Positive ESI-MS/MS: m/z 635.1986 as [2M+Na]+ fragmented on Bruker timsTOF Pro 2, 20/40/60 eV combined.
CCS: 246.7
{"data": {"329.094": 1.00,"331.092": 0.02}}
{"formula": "C15H18N2O3S", "precursor_ion": "C30H36N4NaO6S2+"}
